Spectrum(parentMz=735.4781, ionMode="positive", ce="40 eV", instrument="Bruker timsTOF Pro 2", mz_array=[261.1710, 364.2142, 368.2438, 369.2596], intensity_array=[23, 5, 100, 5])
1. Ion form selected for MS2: [2M+H]+
2. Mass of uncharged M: 367.2372
3. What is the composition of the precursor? C42H59N10O2+
4. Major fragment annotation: 368.2438 C21H30N5O+, 261.1710 C14H21N4O+
5. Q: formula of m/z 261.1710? C14H21N4O+
6. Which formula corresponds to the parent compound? C21H29N5O
7. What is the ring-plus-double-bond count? 10
8. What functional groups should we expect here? amide; tertiary amine; pyridine; pyrrolidine; imidazole
9. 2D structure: Cc1cncc(CN2CC(CNC(=O)C3(C)CC3)C(c3cncn3C)C2)c1
